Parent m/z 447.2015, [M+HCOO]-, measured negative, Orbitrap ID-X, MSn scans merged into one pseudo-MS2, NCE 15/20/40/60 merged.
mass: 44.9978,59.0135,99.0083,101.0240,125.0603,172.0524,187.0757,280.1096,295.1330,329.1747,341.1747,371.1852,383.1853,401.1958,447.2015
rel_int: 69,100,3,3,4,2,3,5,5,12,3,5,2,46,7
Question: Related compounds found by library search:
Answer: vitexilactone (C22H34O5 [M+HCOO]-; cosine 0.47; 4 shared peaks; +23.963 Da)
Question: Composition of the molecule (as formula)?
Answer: C23H30O6
Question: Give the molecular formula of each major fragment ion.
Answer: 401.1958 C23H29O6-; 371.1852 C22H27O5-; 329.1747 C20H25O4-; 59.0135 C2H3O2-; 44.9978 CHO2-
Question: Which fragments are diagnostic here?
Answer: 59.0135 = acetate or sugar cross-ring ion
Question: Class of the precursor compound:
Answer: Pregnane steroids
Question: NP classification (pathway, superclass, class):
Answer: Terpenoids / Steroids
Question: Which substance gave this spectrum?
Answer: prednisolone acetate
Question: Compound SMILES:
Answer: CC(=O)OCC(=O)C1(O)CCC2C3CCC4=CC(=O)C=CC4(C)C3C(O)CC21C
